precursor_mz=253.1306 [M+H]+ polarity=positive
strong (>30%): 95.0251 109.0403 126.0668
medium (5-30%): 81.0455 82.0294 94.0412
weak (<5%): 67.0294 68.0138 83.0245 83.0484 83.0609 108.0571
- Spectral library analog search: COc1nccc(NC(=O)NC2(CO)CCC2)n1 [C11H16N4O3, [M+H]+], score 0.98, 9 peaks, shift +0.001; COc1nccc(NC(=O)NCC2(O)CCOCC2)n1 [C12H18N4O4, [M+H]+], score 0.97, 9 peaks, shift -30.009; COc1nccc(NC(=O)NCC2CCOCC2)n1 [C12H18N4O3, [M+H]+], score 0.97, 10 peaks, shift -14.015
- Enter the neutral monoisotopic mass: 252.1222
- Best-fit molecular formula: C11H16N4O3
- Exercise: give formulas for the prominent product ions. 126.0668 C5H8N3O+, 109.0403 C5H5N2O+, 108.0571 C5H6N3+, 95.0251 C4H3N2O+, 94.0412 C4H4N3+, 83.0609 C4H7N2+, 82.0294 C4H4NO+, 81.0455 C4H5N2+
- Neutral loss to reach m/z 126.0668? C6H9NO2
- Structure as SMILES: O=C(NCC1CCCO1)Nc1ccnc(OC)n1
- Instrument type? Bruker timsTOF Pro 2
- Which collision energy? 60 eV
